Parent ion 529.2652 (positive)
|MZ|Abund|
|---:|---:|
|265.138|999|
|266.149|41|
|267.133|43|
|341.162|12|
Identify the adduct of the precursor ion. [2M+H]+. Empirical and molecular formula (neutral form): C14H20N2OS. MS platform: Bruker timsTOF Pro 2. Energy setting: 20 eV. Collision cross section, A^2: 235.0.
